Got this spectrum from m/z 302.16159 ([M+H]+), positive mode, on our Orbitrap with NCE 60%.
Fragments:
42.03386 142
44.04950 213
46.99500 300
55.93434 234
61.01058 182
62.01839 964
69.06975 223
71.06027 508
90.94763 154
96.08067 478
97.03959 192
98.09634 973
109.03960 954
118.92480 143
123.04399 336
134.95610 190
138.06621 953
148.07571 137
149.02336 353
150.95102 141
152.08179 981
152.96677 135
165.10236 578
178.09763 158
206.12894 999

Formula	C15H19N5O2
Smiles	n1cn(C)c(=O)cc1N1CCC(COc2cnccn2)CC1
